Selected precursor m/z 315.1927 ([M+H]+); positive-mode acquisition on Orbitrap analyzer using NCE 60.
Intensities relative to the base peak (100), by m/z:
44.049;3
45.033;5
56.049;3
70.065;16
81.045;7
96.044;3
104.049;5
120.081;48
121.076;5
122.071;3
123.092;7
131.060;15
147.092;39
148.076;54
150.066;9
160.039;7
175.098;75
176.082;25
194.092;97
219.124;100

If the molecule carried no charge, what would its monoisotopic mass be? 314.1855
Best-matching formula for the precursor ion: C16H23N6O+
What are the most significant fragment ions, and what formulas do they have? 219.124 C11H15N4O+, 176.082 C9H10N3O+, 175.098 C9H11N4+
Give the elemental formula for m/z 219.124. C11H15N4O+
Product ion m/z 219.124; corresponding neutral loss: C5H8N2
Which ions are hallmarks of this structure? 70.065 = pyrrolinium (proline/pyrrolidine immonium)
Formula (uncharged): C16H22N6O
Determine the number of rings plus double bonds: 9
Key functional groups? amide, aniline nitrogen, pyrrolidine, pyrazole
Give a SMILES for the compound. C1CCCN1c1ccc(C(=O)NCCn2nc(C)cc2C)nn1
